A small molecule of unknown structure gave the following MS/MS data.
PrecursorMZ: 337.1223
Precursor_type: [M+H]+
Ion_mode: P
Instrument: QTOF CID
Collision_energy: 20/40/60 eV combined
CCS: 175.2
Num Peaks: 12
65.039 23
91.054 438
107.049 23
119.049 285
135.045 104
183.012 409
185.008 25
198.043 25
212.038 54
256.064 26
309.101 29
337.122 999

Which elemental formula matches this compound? C16H20N2O4S
Deduced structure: O=C(NC1CN(S(=O)(=O)c2cccc3c2OCC3)C1)C1CCC1
